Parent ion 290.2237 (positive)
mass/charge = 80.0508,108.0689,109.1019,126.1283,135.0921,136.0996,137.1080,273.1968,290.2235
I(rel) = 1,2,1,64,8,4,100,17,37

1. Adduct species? [M+H]+
2. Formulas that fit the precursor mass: C14H28FN3O2 (-0.5 ppm), C17H27N3O (+3.5 ppm), C10H24FN9 (+8.8 ppm); 6 CHNOPSFCl formulas within 10 ppm
3. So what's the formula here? C17H27N3O
4. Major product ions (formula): 273.1968 C17H25N2O+, 137.1080 C8H13N2+, 136.0996 C8H12N2+, 135.0921 C8H11N2+, 126.1283 C8H16N+
5. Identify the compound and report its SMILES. CCN(Cc1ccncc1)C(=O)C(N)CC1CCCCC1
6. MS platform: Bruker timsTOF Pro 2
7. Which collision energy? 20 eV
8. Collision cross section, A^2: 179.0
